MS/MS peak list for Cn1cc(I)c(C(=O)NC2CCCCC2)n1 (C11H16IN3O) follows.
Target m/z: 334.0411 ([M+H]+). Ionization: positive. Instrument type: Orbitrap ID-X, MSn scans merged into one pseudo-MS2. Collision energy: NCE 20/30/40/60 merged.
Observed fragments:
STRONG [over 30%]: [234.9363; 251.9628]
MEDIUM [5 to 30%]: [43.0291; 55.0540; 80.0368; 108.0317; 334.0411]
